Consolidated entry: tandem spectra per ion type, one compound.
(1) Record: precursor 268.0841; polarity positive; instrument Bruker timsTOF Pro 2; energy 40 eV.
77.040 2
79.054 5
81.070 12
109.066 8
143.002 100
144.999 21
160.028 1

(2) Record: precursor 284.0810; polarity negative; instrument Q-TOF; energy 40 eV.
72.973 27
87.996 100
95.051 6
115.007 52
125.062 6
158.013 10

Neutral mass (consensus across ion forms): 285.0874 from 268.0841 as [M+H-H2O]+; 285.0883 from 284.0810 as [M-H]-
Formula	C12H16ClN3O3
Fragments	from the [M-H]- precursor, 158.013 C5H5ClN3O-; 125.062 C7H9O2-; 115.007 C4H4ClN2-; 95.051 C6H7O-
Smiles	Cn1ncc(Cl)c1C(=O)NCC(CC1CC1)C(=O)O
